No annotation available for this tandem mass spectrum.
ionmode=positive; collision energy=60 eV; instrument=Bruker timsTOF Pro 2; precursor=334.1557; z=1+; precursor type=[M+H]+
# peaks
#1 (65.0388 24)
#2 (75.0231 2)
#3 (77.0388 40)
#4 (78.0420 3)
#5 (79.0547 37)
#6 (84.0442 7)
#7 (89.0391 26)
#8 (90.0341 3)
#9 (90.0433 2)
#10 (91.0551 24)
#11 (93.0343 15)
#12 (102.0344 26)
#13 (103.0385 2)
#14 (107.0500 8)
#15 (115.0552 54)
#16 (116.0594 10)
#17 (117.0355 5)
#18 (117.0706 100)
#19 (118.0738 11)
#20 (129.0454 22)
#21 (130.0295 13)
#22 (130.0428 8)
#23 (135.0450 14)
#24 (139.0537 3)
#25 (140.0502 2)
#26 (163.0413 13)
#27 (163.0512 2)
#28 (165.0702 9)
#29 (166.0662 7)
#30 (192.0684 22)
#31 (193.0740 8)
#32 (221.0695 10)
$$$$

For [M+H]+ the neutral molecule weighs 334.1557 - 1.0073 = 333.1484.
Note: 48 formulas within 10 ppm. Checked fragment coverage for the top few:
C17H20FN3O3 -1.3 ppm, 98%
C20H19N3O2 +2.1 ppm, 98%
C18H24NO3P -2.9 ppm, 89%
C13H16FN9O +6.7 ppm, 93%
C17H23N3O2S -8.0 ppm, 92%
Rather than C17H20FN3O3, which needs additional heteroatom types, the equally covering C20H19N3O2 is selected (+2.1 ppm, RDBE 13).
Explained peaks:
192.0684 C13H8N2+, loss of C7H12NO2
130.0295 C8H4NO+, loss of C12H16N2O
129.0454 C8H5N2+, loss of C12H15NO2
93.0343 C6H5O+, loss of C14H15N3O
84.0442 C4H6NO+, loss of C16H14N2O
79.0547 C6H7+, loss of C14H13N3O2
77.0388 C6H5+, loss of C14H15N3O2; phenyl
65.0388 C5H5+, loss of C15H15N3O2
Fragment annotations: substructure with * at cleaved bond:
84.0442 *C(=O)N(*)C1CC1
79.0547 *c1ccccc1
77.0388 *c1ccccc1
Confirmed: CCN(C(=O)c1nn(-c2ccccc2)c(=O)c2ccccc12)C1CC1 (C20H19N3O2).
